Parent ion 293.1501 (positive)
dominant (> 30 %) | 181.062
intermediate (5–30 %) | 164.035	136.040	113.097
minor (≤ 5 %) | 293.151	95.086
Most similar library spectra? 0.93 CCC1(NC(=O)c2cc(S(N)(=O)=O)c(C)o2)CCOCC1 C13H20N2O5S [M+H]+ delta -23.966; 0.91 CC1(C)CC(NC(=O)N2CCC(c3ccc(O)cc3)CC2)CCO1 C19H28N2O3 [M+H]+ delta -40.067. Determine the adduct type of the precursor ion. [M+H]+. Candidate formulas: C15H20N2O4 (+1.8 ppm), C8H17F5N6 (-2.3 ppm), C16H16N6 (-2.8 ppm); 23 CHNOPSFCl formulas within 10 ppm. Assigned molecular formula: C15H20N2O4. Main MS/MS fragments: 181.062 C8H9N2O3+; 164.035 C8H6NO3+; 136.040 C7H6NO2+; 113.097 C7H13O+; 95.086 C7H11+. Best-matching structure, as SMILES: CCC1(NC(=O)c2ccc(C(=O)O)c(C)n2)CCOCC1. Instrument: Bruker timsTOF Pro 2. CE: 20 eV. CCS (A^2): 169.8.
